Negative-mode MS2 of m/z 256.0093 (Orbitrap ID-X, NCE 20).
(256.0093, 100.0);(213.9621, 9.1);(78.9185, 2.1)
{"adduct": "[M-H]-", "formula": "C9H12BrN3O", "precursor_ion": "C9H11BrN3O-", "rdbe": "5", "groups": "amide; pyrazole; aryl bromide", "smiles": "Cc1[nH]nc(C(=O)N2CC(C)C2)c1Br"}
